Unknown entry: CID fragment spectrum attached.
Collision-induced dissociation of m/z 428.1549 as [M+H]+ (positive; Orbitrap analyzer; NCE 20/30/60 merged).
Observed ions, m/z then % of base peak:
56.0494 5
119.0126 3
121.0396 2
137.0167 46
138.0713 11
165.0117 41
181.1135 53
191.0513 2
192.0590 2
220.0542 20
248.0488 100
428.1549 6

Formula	C21H22FN5O2S
Smiles	CCc1nc2sc(C(c3ccco3)N3CCN(c4ccccc4F)CC3)c(O)n2n1
